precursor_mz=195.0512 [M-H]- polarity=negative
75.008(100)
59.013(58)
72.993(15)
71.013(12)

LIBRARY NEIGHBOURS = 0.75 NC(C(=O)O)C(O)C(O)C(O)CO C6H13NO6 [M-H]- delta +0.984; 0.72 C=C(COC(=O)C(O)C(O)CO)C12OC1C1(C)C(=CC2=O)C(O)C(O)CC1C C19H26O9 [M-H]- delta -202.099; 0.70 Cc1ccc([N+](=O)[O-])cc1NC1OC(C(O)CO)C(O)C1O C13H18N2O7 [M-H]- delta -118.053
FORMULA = C6H12O7
FRAGMENTS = 75.008 C2H3O3-; 72.993 C2HO3-; 71.013 C3H3O2-; 59.013 C2H3O2-
DIAGNOSTIC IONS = 59.013 = acetate or sugar cross-ring ion
CLASS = Organic oxygen compounds > Organooxygen compounds > Carbohydrates and carbohydrate conjugates
NP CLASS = Carbohydrates > Saccharides
SMILES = O=C(O)C(O)C(O)C(O)C(O)CO
NAME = gluconic acid
REPORTED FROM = Escherichia coli, Arabidopsis thaliana, Vicia faba and 5 more
INSTRUMENT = Orbitrap ID-X
COLLISION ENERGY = NCE 60%
